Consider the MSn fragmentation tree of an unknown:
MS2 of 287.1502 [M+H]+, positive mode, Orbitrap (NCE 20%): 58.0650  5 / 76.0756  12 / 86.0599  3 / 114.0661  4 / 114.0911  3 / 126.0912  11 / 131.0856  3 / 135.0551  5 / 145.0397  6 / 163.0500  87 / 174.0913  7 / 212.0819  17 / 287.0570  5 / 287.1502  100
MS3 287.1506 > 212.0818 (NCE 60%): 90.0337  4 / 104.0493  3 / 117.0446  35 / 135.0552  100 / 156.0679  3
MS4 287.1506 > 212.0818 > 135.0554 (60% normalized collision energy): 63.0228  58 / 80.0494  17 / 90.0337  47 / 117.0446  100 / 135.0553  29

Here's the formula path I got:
C15H19N4O2+ -(C3H9NO)-> C12H10N3O+ -(C5H3N)-> C7H7N2O+
Molecular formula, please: C15H18N4O2. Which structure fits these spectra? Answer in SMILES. CN1CCOC2CN(C(=O)c3ccc4cc[nH]c4n3)CC21.
